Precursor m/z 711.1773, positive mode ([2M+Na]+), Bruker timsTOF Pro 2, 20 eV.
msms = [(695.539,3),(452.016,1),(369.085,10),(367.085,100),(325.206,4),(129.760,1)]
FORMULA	C16H16N4O3S
PRECURSOR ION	C32H32N8NaO6S2+
